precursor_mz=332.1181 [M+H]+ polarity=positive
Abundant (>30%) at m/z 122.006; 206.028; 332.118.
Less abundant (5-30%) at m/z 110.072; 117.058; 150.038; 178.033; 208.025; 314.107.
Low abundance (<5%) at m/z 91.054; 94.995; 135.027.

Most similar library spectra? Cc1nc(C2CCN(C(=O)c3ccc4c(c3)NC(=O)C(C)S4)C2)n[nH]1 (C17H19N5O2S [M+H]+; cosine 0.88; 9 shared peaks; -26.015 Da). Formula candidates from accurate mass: C10H20F2N3O5P (-0.1 ppm), C15H17N5O2S (+1.6 ppm), C10H18ClN9S (+4.2 ppm), C9H19F2N5O4S (-5.3 ppm), C12H19Cl2N7 (+8.8 ppm); 57 CHNOPSFCl formulas within 10 ppm. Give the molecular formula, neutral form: C15H17N5O2S. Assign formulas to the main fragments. 206.028 C10H8NO2S+, 178.033 C9H8NOS+, 122.006 C6H4NS+. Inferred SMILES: Cc1nc(CCNC(=O)c2ccc3c(c2)NC(=O)C(C)S3)n[nH]1. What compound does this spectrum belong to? 2-methyl-N-[2-(5-methyl-1H-1,2,4-triazol-3-yl)ethyl]-3-oxo-3,4-dihydro-2H-1,4-benzothiazine-6-carboxamide. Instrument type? Bruker timsTOF Pro 2. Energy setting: 20/40/60 eV combined. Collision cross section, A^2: 185.6.
